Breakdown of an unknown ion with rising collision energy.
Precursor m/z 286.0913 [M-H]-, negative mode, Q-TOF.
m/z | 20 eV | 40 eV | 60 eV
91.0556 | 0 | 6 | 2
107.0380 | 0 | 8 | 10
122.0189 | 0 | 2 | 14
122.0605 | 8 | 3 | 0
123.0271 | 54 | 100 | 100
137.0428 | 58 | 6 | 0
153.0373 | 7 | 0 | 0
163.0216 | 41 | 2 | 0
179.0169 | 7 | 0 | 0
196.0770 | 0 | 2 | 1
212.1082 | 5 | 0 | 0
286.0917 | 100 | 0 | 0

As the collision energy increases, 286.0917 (C16H16NO2S-) gives way to 123.0271 (C7H7S-) as the dominant ion.
Q: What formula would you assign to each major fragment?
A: 163.0216 C9H7OS-; 137.0428 C8H9S-; 123.0271 C7H7S-; 122.0189 C7H6S-; 107.0380 C6H5NO-
Q: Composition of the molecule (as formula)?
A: C16H17NO2S
Q: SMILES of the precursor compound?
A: COc1cccc(NC(=O)CSc2ccc(C)cc2)c1
